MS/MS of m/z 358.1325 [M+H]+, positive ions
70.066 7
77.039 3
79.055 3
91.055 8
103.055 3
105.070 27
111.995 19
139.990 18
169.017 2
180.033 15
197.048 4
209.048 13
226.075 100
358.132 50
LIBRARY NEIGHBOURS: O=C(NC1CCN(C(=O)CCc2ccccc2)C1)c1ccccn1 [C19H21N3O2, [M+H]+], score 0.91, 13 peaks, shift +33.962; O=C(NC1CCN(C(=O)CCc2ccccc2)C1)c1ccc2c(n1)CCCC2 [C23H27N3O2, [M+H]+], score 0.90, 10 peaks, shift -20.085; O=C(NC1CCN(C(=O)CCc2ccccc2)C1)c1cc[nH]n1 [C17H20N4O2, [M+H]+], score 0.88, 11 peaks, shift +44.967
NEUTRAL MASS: 357.1244
FORMULA: C19H20ClN3O2
SMILES: O=C(NC1CCN(C(=O)CCc2ccccc2)C1)c1ccc(Cl)cn1
INSTRUMENT: Bruker timsTOF Pro 2
COLLISION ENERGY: 20/40/60 eV combined
CCS: 185.6
